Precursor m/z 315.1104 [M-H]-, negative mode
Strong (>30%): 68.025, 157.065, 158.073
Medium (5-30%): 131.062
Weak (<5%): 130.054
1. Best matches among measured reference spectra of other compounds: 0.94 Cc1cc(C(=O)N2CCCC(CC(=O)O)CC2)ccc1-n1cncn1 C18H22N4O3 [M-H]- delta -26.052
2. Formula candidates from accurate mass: C15H16N4O4 (+1.6 ppm), C14H21ClN2O4 (-4.1 ppm), C14H27Cl2FS (-5.6 ppm), C13H13FN8O (-6.2 ppm); 50 CHNOPSFCl formulas within 10 ppm
3. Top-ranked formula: C15H16N4O4
4. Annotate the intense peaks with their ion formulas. 158.073 C9H8N3-, 68.025 C2H2N3-
5. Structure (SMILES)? Cc1cc(C(=O)N2CCOCC2C(=O)O)ccc1-n1cncn1
6. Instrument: Bruker timsTOF Pro 2
7. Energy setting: 60 eV
8. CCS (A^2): 179.3
